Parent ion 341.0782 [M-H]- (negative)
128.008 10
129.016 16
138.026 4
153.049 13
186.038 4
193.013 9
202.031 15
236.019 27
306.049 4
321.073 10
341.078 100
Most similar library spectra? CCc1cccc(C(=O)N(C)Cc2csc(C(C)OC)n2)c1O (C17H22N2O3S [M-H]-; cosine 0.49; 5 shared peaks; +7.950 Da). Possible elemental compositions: C15H16F2N2O3S (+1.5 ppm), C12H15ClF4N4O (-4.6 ppm), C12H14F4N2O5 (+4.7 ppm); 106 CHNOPSFCl formulas within 10 ppm. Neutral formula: C15H16F2N2O3S. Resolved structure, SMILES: COC(C)c1nc(CN(C)C(=O)c2c(O)cc(F)cc2F)cs1. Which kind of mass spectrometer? Bruker timsTOF Pro 2. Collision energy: 20/40/60 eV combined. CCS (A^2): 180.2.
